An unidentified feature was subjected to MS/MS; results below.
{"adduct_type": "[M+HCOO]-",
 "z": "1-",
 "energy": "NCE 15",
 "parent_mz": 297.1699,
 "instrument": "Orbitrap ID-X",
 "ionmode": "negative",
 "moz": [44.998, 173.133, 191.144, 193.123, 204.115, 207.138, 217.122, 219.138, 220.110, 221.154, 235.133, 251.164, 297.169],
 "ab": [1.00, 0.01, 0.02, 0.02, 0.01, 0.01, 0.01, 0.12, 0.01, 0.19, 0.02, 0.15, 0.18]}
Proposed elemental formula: C15H24O3. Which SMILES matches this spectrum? CC1=CC(=O)C2C(C)(C)CCCC2(C)C1(O)CO. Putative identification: 9alpha,11-Dihydroxydrim-7-en-6-one.
